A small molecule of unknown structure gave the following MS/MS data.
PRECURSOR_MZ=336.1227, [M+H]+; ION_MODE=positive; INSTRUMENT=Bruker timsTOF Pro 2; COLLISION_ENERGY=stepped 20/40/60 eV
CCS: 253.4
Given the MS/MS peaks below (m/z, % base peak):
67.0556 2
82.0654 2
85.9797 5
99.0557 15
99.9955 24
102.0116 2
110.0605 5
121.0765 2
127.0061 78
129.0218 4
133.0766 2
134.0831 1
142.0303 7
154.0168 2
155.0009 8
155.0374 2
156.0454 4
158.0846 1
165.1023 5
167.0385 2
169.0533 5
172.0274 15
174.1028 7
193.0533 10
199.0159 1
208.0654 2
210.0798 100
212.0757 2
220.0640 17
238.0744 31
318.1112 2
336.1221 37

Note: [M+H]+ assumed; M = 336.1227 - 1.0073 = 335.1154 Da.
The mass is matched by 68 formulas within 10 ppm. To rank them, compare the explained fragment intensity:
C10H15F2N7O4 +0.2 ppm, 100%
C14H18N5O3P +2.1 ppm, 100%
C13H17N7O2S -3.0 ppm, 100%
C11H16F3N7S +4.3 ppm, 100%
C15H18ClN5O2 +1.6 ppm, 99%
Explained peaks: C15H18ClN5O2 ties C10H15F2N7O4. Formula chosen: C15H18ClN5O2 (+1.6 ppm, RDBE 9).
Consistent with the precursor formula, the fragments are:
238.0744 C11H13ClN3O+, loss of C4H6N2O
220.0640 C11H11ClN3+, loss of C4H8N2O2
210.0798 C10H13ClN3+, loss of C5H6N2O2
174.1028 C10H12N3+, loss of C5H7ClN2O2
172.0274 C6H7ClN3O+, loss of C9H12N2O
155.0009 C6H4ClN2O+, loss of C9H15N3O
127.0061 C5H4ClN2+, loss of C10H15N3O2
110.0605 C6H8NO+, loss of C9H11ClN4O
99.0557 C4H7N2O+, loss of C11H12ClN3O
Structure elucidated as Cc1ncc(Cl)c(C(=O)NC2CCCC2Oc2cnn(C)c2)n1; its formula is C15H18ClN5O2.
